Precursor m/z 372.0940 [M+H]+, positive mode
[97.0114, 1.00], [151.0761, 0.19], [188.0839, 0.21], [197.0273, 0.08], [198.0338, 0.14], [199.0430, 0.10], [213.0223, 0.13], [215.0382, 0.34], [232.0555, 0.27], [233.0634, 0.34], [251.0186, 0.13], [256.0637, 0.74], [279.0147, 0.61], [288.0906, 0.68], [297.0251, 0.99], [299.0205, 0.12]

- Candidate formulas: C9H18F4N3O6P (-0.6 ppm), C14H13ClF3N7 (-1.6 ppm), C16H21NO5S2 (+1.6 ppm); 128 CHNOPSFCl formulas within 10 ppm
- Which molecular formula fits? C16H21NO5S2
- Main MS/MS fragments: 297.0251 C13H13O4S2+; 288.0906 C12H18NO5S+; 279.0147 C13H11O3S2+; 256.0637 C11H14NO4S+; 215.0382 C9H11O4S+; 213.0223 C9H9O4S+; 97.0114 C5H5S+
- What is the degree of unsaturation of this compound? 7
- Suggested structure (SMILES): COCCN(Cc1cccs1)S(=O)(=O)c1ccc(OC)c(OC)c1
- Instrument: Bruker timsTOF Pro 2
- Collision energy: 20 eV
- CCS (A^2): 177.1
